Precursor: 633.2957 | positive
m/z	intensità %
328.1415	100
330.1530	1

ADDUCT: [2M+Na]+
NEUTRAL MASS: 305.1528
FORMULA: C19H19N3O
INSTRUMENT: Bruker timsTOF Pro 2
COLLISION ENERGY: 20/40/60 eV combined
CCS: 245.1
